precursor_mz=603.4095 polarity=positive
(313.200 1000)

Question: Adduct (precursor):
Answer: [2M+Na]+
Question: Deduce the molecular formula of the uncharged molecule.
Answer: C16H26N4O
Question: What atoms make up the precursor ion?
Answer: C32H52N8NaO2+
Question: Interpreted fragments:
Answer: 313.200 C16H26N4NaO+
Question: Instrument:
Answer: Bruker timsTOF Pro 2
Question: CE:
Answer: 20 eV
Question: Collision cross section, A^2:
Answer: 255.5
